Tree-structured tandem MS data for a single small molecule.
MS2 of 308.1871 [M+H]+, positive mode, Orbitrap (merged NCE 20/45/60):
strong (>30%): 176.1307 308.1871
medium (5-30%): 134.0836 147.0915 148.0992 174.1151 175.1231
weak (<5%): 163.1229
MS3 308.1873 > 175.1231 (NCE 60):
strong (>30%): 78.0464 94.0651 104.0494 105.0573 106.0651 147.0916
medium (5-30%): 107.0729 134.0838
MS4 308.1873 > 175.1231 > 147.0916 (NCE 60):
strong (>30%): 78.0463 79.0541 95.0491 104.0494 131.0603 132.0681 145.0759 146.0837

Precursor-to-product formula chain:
C18H22N5+ -(C7H7N3)-> C11H15N2+ -(C2H4)-> C9H11N2+
{"formula": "C18H21N5", "name": "3-methyl-6-({[2-methyl-6-(pyrrolidin-1-yl)pyridin-4-yl]methyl}amino)pyridine-2-carbonitrile", "smiles": "Cc1cc(CNc2ccc(C)c(C#N)n2)cc(N2CCCC2)n1"}
